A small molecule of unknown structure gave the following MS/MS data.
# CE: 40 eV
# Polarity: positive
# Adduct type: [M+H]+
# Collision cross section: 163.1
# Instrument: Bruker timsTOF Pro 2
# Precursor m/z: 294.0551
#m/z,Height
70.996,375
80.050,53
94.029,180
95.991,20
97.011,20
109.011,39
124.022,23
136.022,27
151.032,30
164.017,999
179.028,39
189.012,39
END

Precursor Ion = C12H12N3O4S+
Fragments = 164.017 C8H6NOS+
Formula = C12H11N3O4S
Rdbe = 9
Groups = methoxy; furan; thiazole
Smiles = c1occc1-c1nc(Cn2nc(COC)oc2=O)cs1
